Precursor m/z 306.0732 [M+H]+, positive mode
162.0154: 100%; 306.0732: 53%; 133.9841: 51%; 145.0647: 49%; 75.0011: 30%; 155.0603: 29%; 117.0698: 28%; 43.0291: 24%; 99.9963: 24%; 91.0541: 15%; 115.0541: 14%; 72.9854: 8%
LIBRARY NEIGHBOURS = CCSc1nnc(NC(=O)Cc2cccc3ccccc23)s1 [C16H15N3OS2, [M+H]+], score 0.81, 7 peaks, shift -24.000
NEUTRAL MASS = 305.0657
CANDIDATE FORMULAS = C6H17ClFN7S2 (-0.1 ppm), C14H15N3OS2 (+0.9 ppm), C9H18F2NO4PS (-1.0 ppm), C9H10F3N7S (-3.7 ppm), C12H20NO2PS2 (-4.5 ppm); 29 CHNOPSFCl formulas within 5 ppm
FORMULA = C14H15N3OS2
FRAGMENTS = 162.0154 C4H8N3S2+; 145.0647 C10H9O+; 133.9841 C2H4N3S2+; 117.0698 C9H9+; 99.9963 C2H2N3S+
SMILES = c1cccc(C2CC2C(=O)Nc2nnc(SCC)s2)c1
INSTRUMENT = Orbitrap ID-X, MSn scans merged into one pseudo-MS2
COLLISION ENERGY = merged NCE 20/30/40/60
